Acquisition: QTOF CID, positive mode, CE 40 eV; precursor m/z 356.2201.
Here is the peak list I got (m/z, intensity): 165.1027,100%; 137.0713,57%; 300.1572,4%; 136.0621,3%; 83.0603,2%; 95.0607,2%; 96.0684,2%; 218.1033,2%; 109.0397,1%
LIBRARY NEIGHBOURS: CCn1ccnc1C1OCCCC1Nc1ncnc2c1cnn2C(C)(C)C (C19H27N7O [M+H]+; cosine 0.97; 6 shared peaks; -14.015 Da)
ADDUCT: [M+H]+
NEUTRAL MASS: 355.2121
FORMULA: C18H25N7O
FRAGMENTS: 300.1572 C14H18N7O+, 165.1027 C9H13N2O+, 137.0713 C7H9N2O+, 136.0621 C5H6N5+
SMILES: c1nn(C(C)(C)C)c2ncnc(NC3CCCOC3c3nccn3C)c12
